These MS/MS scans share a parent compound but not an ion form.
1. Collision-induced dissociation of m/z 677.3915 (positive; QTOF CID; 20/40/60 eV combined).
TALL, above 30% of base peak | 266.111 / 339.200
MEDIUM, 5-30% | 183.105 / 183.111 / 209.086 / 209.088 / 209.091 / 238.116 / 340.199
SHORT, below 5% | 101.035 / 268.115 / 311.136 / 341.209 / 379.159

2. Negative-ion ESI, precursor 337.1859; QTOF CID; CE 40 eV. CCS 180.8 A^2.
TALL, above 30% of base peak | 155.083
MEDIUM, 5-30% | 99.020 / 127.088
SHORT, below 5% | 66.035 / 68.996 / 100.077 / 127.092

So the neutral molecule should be 338.1921 from 677.3915 as [2M+H]+; 338.1932 from 337.1859 as [M-H]-.
Formula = C14H25F3N4O2
Fragments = from the [M-H]- precursor, 155.083 C7H11N2O2-, 127.088 C6H11N2O-, 99.020 C3H3N2O2-
Smiles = CC1CN(C(=O)NCC(=O)NC(C)(C)C)CCN1CC(F)(F)F
Name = N-tert-butyl-2-{[3-methyl-4-(2,2,2-trifluoroethyl)piperazine-1-carbonyl]amino}acetamide
